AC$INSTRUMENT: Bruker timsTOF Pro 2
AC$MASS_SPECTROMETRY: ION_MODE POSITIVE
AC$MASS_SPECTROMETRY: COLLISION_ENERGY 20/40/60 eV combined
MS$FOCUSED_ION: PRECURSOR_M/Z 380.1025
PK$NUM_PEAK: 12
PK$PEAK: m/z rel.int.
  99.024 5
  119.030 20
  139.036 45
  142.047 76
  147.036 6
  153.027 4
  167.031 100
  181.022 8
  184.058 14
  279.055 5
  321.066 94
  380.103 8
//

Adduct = [M+H]+
Neutral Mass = 379.0944
Precursor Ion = C18H14F4N3O2+
Fragments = 321.066 C16H9F4N2O+
Formula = C18H13F4N3O2
Rdbe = 12
Groups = amide, benzene ring, aryl fluoride
Smiles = CC(=O)NC(Cc1nc(-c2ccc(F)c(F)c2)no1)c1c(F)cccc1F
